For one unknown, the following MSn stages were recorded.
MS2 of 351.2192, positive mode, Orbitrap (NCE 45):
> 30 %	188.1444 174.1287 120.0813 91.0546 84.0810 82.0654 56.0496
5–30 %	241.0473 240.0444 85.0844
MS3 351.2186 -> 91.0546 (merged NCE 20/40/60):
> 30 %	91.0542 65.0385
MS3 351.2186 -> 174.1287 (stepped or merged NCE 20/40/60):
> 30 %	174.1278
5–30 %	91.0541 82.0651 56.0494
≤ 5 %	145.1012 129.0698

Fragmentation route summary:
C21H27N4O+ -(C14H20N4O)-> C7H7+
C21H27N4O+ -(C9H11N3O)-> C12H16N+
{"adduct": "[M+H-H2O]+", "formula": "C21H28N4O2", "smiles": "O=C(Cn1cc(CC2(O)CCC2)nn1)N1CCC(Cc2ccccc2)CC1"}
